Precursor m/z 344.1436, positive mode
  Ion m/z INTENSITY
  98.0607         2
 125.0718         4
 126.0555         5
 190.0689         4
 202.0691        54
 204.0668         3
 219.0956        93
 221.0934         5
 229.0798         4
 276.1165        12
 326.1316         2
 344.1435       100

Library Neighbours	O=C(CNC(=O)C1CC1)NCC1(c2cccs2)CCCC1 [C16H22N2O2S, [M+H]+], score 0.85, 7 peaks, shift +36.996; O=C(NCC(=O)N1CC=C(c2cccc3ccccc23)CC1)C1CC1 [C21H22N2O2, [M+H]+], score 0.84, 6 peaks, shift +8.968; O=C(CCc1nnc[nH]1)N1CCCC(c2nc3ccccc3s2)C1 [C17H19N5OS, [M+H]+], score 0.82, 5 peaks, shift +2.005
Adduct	[M+H]+
Formula	C18H21N3O2S
Precursor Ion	C18H22N3O2S+
Fragments	276.1165 C14H18N3OS+, 219.0956 C12H15N2S+, 202.0691 C12H12NS+
Smiles	Cc1sc(CCNC(=O)CNC(=O)C2CC2)nc1-c1ccccc1
Name	2-(cyclopropylformamido)-N-[2-(5-methyl-4-phenyl-1,3-thiazol-2-yl)ethyl]acetamide
Instrument	Bruker timsTOF Pro 2
Collision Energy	20 eV
Ccs	177.4
